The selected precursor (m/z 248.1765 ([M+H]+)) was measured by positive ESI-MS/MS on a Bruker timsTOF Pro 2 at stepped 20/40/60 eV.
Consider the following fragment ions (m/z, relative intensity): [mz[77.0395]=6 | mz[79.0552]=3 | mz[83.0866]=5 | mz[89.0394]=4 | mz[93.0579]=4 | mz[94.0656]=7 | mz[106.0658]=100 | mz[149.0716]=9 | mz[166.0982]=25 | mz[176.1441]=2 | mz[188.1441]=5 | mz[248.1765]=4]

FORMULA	C14H21N3O
SMILES	NC(=O)NCc1ccc(NC2CCCCC2)cc1
